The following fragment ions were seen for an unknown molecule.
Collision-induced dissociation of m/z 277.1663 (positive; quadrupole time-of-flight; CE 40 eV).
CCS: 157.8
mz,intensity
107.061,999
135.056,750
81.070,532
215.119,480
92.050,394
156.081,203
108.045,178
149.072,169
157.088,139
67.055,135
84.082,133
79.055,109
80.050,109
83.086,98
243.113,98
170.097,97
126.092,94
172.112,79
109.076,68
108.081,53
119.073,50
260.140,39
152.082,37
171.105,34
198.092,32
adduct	[M+H]+
neutral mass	276.1586
precursor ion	C14H21N4O2+
formula	C14H20N4O2
rdbe	7
groups	amide, primary amine, pyridine
smiles	NC(=O)c1ccc(CNC(=O)CC2CCC(N)C2)cn1
name	5-({2-[(1R,3S)-3-aminocyclopentyl]acetamido}methyl)pyridine-2-carboxamide
